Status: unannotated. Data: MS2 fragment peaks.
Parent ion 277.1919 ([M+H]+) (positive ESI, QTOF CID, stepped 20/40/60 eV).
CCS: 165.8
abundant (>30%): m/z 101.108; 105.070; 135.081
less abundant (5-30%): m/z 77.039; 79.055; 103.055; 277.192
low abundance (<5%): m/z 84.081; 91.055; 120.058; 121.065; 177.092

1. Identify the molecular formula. C16H24N2O2
2. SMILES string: COc1ccccc1C(C)CC(=O)N1CCNCC1C
3. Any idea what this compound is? 3-(2-methoxyphenyl)-1-(2-methylpiperazin-1-yl)butan-1-one
